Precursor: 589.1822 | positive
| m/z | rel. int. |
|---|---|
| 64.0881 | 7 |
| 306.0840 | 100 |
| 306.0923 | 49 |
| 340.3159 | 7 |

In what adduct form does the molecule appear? [2M+Na]+. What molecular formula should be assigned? C14H18ClNO3. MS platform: Bruker timsTOF Pro 2. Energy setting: 60 eV. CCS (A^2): 256.3.
